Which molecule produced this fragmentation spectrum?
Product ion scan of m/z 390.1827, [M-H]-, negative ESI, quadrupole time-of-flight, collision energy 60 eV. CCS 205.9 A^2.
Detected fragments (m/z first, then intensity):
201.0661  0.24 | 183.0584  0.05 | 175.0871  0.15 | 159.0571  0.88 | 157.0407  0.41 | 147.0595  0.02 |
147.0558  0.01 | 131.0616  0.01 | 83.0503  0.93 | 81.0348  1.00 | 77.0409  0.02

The [M-H]- assignment implies a neutral mass of 390.1827 + 1.0073 = 391.1900 Da.
Even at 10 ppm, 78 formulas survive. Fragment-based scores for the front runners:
C16H25N9OS -0.8 ppm, 100%
C23H25N3O3 +1.0 ppm, 100%
C20H26FN3O4 -1.9 ppm, 100%
C18H26ClN7O +3.2 ppm, 100%
Tie-break: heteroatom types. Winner C23H25N3O3 (+1.0 ppm, RDBE 13); runner-up C16H25N9OS needs more element kinds.
How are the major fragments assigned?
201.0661 C11H9N2O2-, loss of C12H15NO
159.0571 C9H7N2O-, loss of C14H17NO2
157.0407 C9H5N2O-, loss of C14H19NO2
83.0503 C5H7O-, loss of C18H17N3O2
81.0348 C5H5O-, loss of C18H19N3O2
Fragments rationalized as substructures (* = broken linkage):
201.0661 *C(=O)Nc1ccc2c(c1)CCCC(=O)N2
83.0503 *CCCCC(*)=O
81.0348 *CCCCC(*)=O
So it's O=C1CCCc2cc(NC(=O)C(c3ccccc3)N3CCCCC3=O)ccc2N1, which fits C23H25N3O3.
Why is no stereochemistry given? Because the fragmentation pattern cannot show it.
